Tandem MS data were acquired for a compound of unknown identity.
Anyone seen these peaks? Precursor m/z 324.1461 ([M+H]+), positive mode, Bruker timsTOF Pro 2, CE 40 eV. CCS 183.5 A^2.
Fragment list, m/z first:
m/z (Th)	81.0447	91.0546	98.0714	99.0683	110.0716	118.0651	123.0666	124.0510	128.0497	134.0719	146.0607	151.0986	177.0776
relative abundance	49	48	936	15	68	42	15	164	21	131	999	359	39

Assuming [M+H]+, subtracting the adduct gives 324.1461 - 1.0073 = 323.1388 Da for the neutral.
Of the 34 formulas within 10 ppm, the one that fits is C17H17N5O2 (+1.9 ppm, RDBE 12).
Interpretation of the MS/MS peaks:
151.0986 C7H11N4+, loss of C10H7NO2
146.0607 C9H8NO+, loss of C8H10N4O
134.0719 C7H8N3+, loss of C10H10N2O2
124.0510 C5H6N3O+, loss of C12H12N2O
118.0651 C8H8N+, loss of C9H10N4O2
110.0716 C5H8N3+, loss of C12H10N2O2
98.0714 C4H8N3+, loss of C13H10N2O2
91.0546 C7H7+, loss of C10H11N5O2; benzyl/tropylium
81.0447 C4H5N2+, loss of C13H13N3O2
Structure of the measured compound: N-[1-(2-cyanoethyl)-3-methyl-1H-pyrazol-5-yl]-2-(2-oxo-2,3-dihydro-1H-indol-6-yl)acetamide, C17H17N5O2, Cc1cc(NC(=O)Cc2ccc3c(c2)NC(=O)C3)n(CCC#N)n1.
